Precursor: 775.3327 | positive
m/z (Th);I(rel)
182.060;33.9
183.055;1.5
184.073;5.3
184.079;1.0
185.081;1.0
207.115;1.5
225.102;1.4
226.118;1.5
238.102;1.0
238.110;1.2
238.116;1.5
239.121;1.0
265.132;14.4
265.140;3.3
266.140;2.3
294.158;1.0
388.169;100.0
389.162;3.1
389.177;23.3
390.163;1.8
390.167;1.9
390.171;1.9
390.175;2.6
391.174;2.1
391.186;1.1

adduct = [2M+H]+
formula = C20H25N3O3S
smiles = CCN(C1CCN(C(=O)c2cncc(-c3ccccc3)c2)CC1)S(C)(=O)=O
name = N-ethyl-N-[1-(5-phenylpyridine-3-carbonyl)piperidin-4-yl]methanesulfonamide
instrument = Bruker timsTOF Pro 2
collision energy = 60 eV
ccs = 275.3
